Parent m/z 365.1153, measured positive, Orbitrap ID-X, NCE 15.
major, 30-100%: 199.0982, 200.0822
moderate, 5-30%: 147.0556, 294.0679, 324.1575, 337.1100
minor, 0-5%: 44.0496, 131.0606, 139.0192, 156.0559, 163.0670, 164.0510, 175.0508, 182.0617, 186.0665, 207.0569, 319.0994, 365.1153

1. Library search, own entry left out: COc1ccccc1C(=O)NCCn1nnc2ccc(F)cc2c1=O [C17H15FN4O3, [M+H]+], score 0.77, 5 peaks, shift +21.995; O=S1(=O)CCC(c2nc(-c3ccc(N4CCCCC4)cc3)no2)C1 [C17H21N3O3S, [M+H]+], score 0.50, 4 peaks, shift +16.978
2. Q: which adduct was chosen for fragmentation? [M+H]+
3. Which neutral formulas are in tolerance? C18H21FN2OS2 (+0.2 ppm), C18H13FN6O2 (-1.0 ppm), C12H18ClF5N4O (-2.5 ppm); 63 CHNOPSFCl formulas within 5 ppm
4. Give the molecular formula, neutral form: C18H13FN6O2
5. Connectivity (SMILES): O=C(NCCn1nnc2ccc(F)cc2c1=O)c1cnc2ccccc2n1
